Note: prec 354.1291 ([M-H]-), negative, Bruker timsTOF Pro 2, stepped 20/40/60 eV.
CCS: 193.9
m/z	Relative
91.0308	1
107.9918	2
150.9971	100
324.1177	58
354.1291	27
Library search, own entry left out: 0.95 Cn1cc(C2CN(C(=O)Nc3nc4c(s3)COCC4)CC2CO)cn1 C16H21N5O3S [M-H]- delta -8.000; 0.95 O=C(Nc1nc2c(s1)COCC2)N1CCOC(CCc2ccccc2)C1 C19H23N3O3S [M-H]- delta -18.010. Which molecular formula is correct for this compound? C19H21N3O2S. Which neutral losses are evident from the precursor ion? CH2O (formaldehyde) to 324.1177. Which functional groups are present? urea; benzene ring; thiazole. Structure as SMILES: O=C(Nc1nc2c(s1)COCC2)N1Cc2ccccc2C2(CCC2)C1.
